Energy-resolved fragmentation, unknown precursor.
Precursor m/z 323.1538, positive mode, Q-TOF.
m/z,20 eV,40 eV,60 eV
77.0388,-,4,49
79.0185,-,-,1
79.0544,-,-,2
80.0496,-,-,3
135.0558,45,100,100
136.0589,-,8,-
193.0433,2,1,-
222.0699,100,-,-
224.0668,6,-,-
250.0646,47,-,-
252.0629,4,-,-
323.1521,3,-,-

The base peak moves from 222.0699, C10H12N3OS+, at the lowest energy to 135.0558, C7H7N2O+, at the highest.
adduct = [M+H]+
fragments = 250.0646 C11H12N3O2S+; 222.0699 C10H12N3OS+; 135.0558 C7H7N2O+
formula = C15H22N4O2S
smiles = CC(C)(C)NC(=O)C1CSCN1C(=O)c1cc(C2CC2)[nH]n1
